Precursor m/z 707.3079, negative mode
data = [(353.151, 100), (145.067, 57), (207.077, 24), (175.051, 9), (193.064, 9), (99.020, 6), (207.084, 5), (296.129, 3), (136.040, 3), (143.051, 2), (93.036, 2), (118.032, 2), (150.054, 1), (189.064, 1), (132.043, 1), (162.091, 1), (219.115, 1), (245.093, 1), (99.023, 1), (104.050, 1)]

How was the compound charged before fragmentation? [2M-H]-
Deduce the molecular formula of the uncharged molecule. C20H22N2O4
Compound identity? N-(5-hydroxy-1,2,3,4-tetrahydronaphthalen-1-yl)-2-[(2-methoxyphenyl)formamido]acetamide
Structure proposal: COc1ccccc1C(=O)NCC(=O)NC1CCCc2c(O)cccc21
MS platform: Bruker timsTOF Pro 2
Which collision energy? 60 eV
CCS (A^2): 251.5
